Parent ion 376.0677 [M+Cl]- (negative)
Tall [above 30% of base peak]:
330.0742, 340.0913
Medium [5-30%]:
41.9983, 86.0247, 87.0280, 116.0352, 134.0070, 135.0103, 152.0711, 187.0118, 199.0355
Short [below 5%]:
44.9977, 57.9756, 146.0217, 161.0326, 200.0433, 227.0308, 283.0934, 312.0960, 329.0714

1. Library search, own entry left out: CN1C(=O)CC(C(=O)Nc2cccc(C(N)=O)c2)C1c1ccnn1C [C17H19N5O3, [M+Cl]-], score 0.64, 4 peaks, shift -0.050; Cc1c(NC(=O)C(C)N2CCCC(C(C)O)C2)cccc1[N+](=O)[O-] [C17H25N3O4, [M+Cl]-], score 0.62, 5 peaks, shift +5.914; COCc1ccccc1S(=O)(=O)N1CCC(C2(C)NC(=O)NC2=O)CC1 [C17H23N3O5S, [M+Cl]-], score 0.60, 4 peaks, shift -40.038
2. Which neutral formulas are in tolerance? C14H25Cl2NO2S (0.0 ppm), C15H14F3N3O3 (-1.3 ppm), C9H15F3N7O2P (+1.8 ppm), C8H11F4N9O2 (+3.3 ppm); 42 CHNOPSFCl formulas within 5 ppm
3. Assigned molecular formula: C15H14F3N3O3
4. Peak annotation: 340.0913 C15H13F3N3O3-, 161.0326 C6H4F3N2-, 152.0711 C8H10NO2-, 41.9983 CNO-
5. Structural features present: amide; pyridine; trifluoromethyl
6. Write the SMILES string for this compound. O=C(Nc1ccc(C(F)(F)F)nc1)c1coc(C2CCOCC2)n1
7. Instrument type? Orbitrap ID-X, MSn scans merged into one pseudo-MS2
8. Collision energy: NCE 15/20/40/60 merged
